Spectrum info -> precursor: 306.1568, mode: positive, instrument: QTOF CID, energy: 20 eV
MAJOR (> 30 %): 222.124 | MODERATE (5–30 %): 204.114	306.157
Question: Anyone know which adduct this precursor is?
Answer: [M+H]+
Question: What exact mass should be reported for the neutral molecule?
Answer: 305.1488
Question: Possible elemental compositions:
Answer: C14H19N5O3 (+2.4 ppm), C12H24N3O4P (-3.0 ppm), C13H24ClN3O3 (-3.6 ppm), C9H20ClN9O (+5.2 ppm); 18 CHNOPSFCl formulas within 10 ppm
Question: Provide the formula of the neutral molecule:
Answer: C14H19N5O3
Question: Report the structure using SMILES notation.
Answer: CCc1cc(O)nc(CN2CC(O)CC2c2nc(C)no2)n1
